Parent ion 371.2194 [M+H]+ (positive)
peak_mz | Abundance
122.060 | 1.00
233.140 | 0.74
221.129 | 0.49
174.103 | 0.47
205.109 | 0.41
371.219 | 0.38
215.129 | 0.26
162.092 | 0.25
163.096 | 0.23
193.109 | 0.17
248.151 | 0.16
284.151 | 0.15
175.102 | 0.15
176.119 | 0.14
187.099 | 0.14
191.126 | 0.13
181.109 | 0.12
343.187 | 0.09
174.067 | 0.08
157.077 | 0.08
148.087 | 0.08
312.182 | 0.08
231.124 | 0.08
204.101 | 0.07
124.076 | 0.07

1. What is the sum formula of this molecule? C19H26N6O2
2. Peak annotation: 233.140 C12H17N4O+; 215.129 C12H15N4+; 205.109 C10H13N4O+; 174.103 C10H12N3+; 122.060 C7H8NO+
3. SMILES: CNC(=O)c1nc(C)c(C)c(N2CCC(NCc3cncc(OC)c3)C2)n1
4. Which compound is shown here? 4-[(3R)-3-{[(5-methoxypyridin-3-yl)methyl]amino}pyrrolidin-1-yl]-N,5,6-trimethylpyrimidine-2-carboxamide
5. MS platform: Bruker timsTOF Pro 2
6. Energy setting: 40 eV
7. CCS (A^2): 188.3
